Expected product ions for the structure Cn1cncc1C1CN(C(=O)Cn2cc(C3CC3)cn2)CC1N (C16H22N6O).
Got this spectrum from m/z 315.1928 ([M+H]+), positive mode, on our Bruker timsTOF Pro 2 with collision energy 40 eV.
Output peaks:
109.077  100; 121.077  63; 150.103  12; 95.062  10; 135.093  7; 133.077  6; 94.066  5; 148.088  5; 81.046  3; 123.093  3; 80.051  3; 107.061  3; 83.062  3; 124.088  3; 136.090  3; 167.130  3; 189.115  2; 93.057  2; 162.103  2; 315.193  2
